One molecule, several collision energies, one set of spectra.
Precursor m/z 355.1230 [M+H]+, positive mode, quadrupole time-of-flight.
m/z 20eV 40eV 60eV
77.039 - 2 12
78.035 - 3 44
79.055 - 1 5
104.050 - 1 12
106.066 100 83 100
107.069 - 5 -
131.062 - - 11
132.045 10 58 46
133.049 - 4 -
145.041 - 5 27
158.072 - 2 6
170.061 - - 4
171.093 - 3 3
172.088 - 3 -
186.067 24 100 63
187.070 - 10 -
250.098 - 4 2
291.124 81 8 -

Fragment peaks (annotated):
291.124 C17H15N4O+; 186.067 C10H8N3O+; 132.045 C8H6NO+; 106.066 C7H8N+; 104.050 C7H6N+; 78.035 C5H4N+; 77.039 C6H5+
What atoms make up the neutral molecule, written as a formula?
C18H18N4O2S
Assigned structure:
Cc1c(C(=O)Nc2ccccc2CS(C)=O)cnn1-c1ccccn1
